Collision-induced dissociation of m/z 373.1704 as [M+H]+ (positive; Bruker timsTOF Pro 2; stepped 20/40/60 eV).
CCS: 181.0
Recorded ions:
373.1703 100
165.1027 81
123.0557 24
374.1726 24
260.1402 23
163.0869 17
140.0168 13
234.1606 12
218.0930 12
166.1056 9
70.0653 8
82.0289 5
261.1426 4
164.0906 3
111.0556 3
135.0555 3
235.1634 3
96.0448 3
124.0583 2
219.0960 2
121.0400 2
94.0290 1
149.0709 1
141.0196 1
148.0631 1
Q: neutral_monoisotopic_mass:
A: 372.1620
Q: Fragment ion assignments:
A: 260.1402 C14H18N3O2+, 165.1027 C9H13N2O+, 123.0557 C6H7N2O+
Q: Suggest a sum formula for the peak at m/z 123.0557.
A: C6H7N2O+
Q: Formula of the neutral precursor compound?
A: C19H24N4O2S
Q: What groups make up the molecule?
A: aniline nitrogen; urea; pyridine; pyrrolidine; thiophene
Q: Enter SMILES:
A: Cc1cscc1NC(=O)N1CCC(Oc2cccnc2N2CCCC2)C1
